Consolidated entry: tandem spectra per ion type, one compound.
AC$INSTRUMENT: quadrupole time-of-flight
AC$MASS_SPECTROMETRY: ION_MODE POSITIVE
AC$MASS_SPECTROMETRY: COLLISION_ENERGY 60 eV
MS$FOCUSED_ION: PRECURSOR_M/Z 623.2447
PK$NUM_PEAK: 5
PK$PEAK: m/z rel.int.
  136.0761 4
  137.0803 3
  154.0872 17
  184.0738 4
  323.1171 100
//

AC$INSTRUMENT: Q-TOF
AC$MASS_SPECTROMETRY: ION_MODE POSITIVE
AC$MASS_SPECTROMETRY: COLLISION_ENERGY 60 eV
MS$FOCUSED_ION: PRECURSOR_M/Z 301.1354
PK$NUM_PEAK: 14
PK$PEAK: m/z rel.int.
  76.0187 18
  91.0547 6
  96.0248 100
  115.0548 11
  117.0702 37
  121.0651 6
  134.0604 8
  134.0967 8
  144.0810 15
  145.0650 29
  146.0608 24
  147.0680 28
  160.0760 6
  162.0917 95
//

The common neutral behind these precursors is 300.1277 from 623.2447 as [2M+Na]+, 300.1281 from 301.1354 as [M+H]+.
{"formula": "C17H17FN2O2", "fragments": "from the [2M+Na]+ precursor, 323.1171 C17H17FN2NaO2+, 184.0738 C10H11NNaO+, 136.0761 C8H10NO+", "smiles": "COc1ccc(C)c2c1N(C(=O)c1ccc(F)cn1)CCC2"}
